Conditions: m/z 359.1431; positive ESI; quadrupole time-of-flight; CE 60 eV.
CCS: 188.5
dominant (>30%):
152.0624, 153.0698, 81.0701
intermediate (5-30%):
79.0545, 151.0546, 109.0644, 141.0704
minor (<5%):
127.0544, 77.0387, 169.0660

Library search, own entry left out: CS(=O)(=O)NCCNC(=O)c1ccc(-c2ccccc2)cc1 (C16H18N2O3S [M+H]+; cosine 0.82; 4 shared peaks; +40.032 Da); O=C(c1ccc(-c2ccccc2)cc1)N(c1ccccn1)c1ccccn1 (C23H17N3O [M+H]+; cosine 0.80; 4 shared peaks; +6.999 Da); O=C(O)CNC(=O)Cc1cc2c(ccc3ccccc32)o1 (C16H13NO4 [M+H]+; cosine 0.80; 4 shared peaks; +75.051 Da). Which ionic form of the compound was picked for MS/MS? [M+H]+. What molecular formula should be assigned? C19H22N2O3S. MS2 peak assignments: 153.0698 C12H9+, 152.0624 C12H8+, 151.0546 C12H7+, 81.0701 C6H9+, 79.0545 C6H7+. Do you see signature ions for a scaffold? 77.0387 = phenyl. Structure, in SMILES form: NC(=O)C1CCCCC1NS(=O)(=O)c1ccc(-c2ccccc2)cc1.
